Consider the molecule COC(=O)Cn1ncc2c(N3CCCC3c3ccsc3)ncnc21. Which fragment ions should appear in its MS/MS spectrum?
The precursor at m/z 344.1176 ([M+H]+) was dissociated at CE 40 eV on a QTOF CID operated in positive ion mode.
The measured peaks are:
91.0543 (8), 93.0697 (3), 97.0108 (30, C5H5S+), 103.0545 (27), 104.0622 (8), 109.0107 (5, C6H5S+), 122.0184 (3, C7H6S+), 135.0270 (16, C8H7S+), 137.0427 (100, C8H9S+), 139.0381 (6), 148.0623 (6, C6H6N5+), 208.0836 (14, C8H10N5O2+), 220.0835 (29, C9H10N5O2+), 260.1150 (22, C12H14N5O2+), 284.0965 (7, C14H14N5S+), 344.1168 (6, C16H18N5O2S+)
